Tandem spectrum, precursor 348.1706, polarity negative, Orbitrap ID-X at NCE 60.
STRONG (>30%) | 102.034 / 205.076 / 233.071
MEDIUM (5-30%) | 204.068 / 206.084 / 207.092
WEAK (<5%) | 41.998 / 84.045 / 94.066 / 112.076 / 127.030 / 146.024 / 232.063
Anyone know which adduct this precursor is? [M-H]-
Give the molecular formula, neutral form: C21H23N3O2
In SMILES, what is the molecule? CC1CCC(O)CN1C(=O)Nc1c(-c2ccccc2)[nH]c2ccccc12
